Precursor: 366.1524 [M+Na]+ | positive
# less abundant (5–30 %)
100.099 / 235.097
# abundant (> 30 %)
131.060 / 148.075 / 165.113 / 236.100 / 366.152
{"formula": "C17H21N5O3", "fragments": "148.075 C9H10NO+; 131.060 C8H7N2+", "smiles": "Cc1ncn(CC(=O)NCCn2nc(C3CC3)ccc2=O)c(=O)c1C", "instrument": "Orbitrap ID-X", "collision_energy": "NCE 45%"}
